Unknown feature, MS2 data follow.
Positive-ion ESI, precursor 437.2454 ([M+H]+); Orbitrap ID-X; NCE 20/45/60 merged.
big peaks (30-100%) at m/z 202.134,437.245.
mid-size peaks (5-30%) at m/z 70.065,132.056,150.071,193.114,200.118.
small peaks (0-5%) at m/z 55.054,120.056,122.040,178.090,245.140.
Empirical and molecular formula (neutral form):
C24H29FN6O
Proper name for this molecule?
1-(2-fluorophenyl)-4-({3-[6-(4-methylpiperidin-1-yl)pyridin-3-yl]-1,2,4-oxadiazol-5-yl}methyl)piperazine
Translate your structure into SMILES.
CC1CCN(c2ccc(-c3noc(CN4CCN(c5ccccc5F)CC4)n3)cn2)CC1
